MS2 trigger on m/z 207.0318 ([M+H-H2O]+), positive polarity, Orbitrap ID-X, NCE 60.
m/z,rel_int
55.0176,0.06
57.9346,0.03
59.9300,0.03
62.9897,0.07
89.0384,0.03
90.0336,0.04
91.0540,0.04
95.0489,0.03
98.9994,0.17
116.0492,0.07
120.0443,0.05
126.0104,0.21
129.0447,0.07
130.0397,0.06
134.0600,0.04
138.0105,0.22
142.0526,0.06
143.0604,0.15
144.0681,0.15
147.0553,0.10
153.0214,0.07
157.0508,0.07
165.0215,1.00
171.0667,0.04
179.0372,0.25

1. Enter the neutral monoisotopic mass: 224.0353
2. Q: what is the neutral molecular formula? C10H9ClN2O2
3. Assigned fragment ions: 179.0372 C9H8ClN2+, 165.0215 C8H6ClN2+, 153.0214 C7H6ClN2+, 144.0681 C9H8N2+, 143.0604 C9H7N2+, 129.0447 C8H5N2+, 116.0492 C8H6N+, 55.0176 C3H3O+
4. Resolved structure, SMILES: O=C(O)CCc1nc2c(Cl)cccc2[nH]1
